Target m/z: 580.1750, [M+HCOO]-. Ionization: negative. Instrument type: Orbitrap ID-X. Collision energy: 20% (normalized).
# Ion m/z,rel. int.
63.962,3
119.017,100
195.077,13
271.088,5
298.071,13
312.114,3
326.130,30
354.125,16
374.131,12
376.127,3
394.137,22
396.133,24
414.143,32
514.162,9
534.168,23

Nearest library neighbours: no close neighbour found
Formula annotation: C23H29F4N3O5S
What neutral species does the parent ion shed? CH2O2 (formic acid from the adduct) to 534.168
SMILES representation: CCC(NC(=O)C(CS(=O)(=O)CC1CC1)NC(c1ccc(F)cc1)C(F)(F)F)C(=O)C(=O)NC1CC1
